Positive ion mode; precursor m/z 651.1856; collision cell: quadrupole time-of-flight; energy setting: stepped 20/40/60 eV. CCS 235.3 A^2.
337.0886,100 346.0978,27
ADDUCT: [2M+Na]+
NEUTRAL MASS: 314.0991
FORMULA: C13H13F3N4O2
PRECURSOR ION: C26H26F6N8NaO4+
